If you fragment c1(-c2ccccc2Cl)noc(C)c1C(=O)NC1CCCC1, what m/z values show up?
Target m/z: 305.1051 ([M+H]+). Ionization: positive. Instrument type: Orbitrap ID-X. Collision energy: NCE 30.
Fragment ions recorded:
(178.0051,100)
(220.0159,13)
(305.1053,9)
(237.0424,5)
